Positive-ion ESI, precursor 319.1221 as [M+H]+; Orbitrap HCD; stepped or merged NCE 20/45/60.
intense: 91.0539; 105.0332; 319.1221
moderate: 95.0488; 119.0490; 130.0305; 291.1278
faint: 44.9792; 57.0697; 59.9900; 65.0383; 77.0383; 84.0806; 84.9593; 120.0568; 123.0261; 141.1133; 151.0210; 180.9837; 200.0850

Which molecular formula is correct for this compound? C15H18N4O2S. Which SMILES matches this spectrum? CC(C)(C)c1nnc(SCC(=O)c2ccccc2)n(N)c1=O. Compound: 4-amino-6-tert-butyl-3-[(2-oxo-2-phenylethyl)sulfanyl]-1,2,4-triazin-5(4H)-one.
